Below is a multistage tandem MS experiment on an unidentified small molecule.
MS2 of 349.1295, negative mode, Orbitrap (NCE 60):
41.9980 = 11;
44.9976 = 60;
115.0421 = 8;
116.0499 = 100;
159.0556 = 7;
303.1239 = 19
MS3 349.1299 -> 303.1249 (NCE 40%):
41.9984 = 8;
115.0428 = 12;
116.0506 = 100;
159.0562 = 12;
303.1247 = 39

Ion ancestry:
C19H17N4O3- -(CH2O2)-> C18H15N4O-
adduct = [M+HCOO]-
formula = C18H16N4O
smiles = Cn1cnc2cc(CNC(=O)c3ccc4cc[nH]c4c3)ccc21
name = N-[(1-METHYL-1H-1,3-BENZODIAZOL-5-YL)METHYL]-1H-INDOLE-6-CARBOXAMIDE
